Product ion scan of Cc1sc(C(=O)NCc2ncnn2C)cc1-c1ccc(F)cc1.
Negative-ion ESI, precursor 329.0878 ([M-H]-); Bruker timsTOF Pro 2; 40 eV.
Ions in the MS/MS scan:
• 82.0421(3)
• 157.0455(4)
• 159.0614(14)
• 164.0103(2)
• 171.0266(6) C11H7S-
• 189.0185(12) C11H6FS-
• 190.0260(67) C11H7FS-
• 191.0342(100) C11H8FS-
Ion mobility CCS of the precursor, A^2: 182.9
